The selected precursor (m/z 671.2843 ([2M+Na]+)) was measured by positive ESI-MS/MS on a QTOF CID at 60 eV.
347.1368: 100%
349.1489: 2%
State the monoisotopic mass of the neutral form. 324.1474. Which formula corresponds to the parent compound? C19H20N2O3. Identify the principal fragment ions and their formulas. 347.1368 C19H20N2NaO3+.
